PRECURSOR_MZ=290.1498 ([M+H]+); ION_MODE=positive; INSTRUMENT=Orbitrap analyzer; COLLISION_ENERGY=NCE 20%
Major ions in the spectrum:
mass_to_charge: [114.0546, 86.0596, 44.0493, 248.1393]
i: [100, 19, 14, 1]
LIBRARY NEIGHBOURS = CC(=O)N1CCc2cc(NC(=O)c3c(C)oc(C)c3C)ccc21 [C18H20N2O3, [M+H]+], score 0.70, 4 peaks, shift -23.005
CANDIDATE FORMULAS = C15H19N3O3 (-0.4 ppm), C10H20ClN7O (+2.6 ppm), C8H19N9OS (-2.8 ppm), C9H20N7O2P (+3.2 ppm), C10H22F3N3OS (-3.6 ppm); 12 CHNOPSFCl formulas within 5 ppm
FORMULA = C15H19N3O3
FRAGMENTS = 114.0546 C5H8NO2+; 86.0596 C4H8NO+; 44.0493 C2H6N+
SMILES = CC(=O)N(C)CC(=O)N1c2ccccc2NC(=O)CC1C
